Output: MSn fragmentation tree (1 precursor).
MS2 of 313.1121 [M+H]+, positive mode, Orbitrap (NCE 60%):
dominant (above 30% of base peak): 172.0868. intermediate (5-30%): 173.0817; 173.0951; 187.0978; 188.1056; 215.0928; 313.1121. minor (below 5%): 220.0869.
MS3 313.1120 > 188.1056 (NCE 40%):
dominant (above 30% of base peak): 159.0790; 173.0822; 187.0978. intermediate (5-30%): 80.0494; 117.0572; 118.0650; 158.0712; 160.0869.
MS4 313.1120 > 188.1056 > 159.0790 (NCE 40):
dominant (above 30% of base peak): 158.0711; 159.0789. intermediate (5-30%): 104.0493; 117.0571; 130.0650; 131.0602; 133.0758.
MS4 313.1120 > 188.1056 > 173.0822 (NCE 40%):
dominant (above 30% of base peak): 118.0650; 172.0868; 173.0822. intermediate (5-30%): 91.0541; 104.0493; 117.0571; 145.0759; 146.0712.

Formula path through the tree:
C16H17N4OS+ -(C6H5OS)-> C10H12N4+ -(CH3N)-> C9H9N3+
C16H17N4OS+ -(C6H5OS)-> C10H12N4+ -(CH3)-> C9H9N4+
Molecular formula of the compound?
C16H16N4OS
Any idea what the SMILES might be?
c1csc(CC(=O)NCc2cc(-c3ccncc3)nn2C)c1
